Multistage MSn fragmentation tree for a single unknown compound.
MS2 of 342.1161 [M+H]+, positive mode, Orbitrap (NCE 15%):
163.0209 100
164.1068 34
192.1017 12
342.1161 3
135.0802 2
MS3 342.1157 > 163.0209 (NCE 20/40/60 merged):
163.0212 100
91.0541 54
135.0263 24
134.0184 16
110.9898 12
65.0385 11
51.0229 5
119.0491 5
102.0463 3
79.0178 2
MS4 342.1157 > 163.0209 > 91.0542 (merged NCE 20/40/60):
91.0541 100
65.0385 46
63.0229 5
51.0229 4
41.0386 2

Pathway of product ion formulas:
C19H20NO3S+ -(C10H13NO2)-> C9H7OS+ -(C2OS)-> C7H7+
FORMULA	C19H19NO3S
SMILES	CCOc1ccc(CC(=O)NCc2cc(-c3ccco3)cs2)cc1
